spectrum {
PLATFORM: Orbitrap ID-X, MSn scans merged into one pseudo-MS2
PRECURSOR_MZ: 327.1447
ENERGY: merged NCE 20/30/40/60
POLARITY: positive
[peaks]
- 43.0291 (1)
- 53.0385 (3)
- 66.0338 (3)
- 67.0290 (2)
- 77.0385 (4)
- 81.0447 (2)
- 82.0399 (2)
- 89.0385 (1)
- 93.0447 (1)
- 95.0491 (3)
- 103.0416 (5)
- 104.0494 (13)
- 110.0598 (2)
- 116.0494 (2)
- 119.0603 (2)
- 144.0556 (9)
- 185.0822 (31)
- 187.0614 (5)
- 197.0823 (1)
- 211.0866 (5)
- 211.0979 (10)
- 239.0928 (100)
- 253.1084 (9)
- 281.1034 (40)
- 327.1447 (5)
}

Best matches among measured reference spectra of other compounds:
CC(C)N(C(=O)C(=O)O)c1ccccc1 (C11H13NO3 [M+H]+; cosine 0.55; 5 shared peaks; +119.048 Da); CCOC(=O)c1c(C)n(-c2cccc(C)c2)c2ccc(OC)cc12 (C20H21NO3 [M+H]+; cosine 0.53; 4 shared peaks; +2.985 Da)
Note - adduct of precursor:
[M+H]+
What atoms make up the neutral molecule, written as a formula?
C17H18N4O3
Substructure-indicative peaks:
77.0385 = phenyl
RDBE:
11
Elucidated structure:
CCOC(=O)CCc1c(C)nc2nc(-c3ccccc3)[nH]n2c1=O
Name:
ethyl 3-(5-methyl-7-oxo-2-phenyl-4,7-dihydro[1,2,4]triazolo[1,5-a]pyrimidin-6-yl)propanoate
